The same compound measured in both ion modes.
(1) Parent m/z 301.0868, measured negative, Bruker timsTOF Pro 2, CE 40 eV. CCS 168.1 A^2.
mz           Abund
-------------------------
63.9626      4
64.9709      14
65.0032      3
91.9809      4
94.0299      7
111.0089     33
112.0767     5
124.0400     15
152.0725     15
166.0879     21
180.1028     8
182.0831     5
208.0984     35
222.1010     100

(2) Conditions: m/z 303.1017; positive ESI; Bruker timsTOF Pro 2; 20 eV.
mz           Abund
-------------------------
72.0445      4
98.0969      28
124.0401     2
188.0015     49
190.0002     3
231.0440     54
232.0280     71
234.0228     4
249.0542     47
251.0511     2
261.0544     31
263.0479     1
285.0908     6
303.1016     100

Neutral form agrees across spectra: 302.0941 from 301.0868 as [M-H]-; 302.0944 from 303.1017 as [M+H]+.
Formula	C12H18N2O5S
Fragments	from the [M-H]- precursor, 208.0984 C11H14NO3-; 166.0879 C9H12NO2-; 152.0725 C8H10NO2-; 124.0400 C6H6NO2-; 64.9709 HO2S-
Smiles	O1CCN(C(=O)c2ccc(S(=O)(=O)NC)o2)CC1CC
Name	5-(2-ethylmorpholine-4-carbonyl)-N-methylfuran-2-sulfonamide
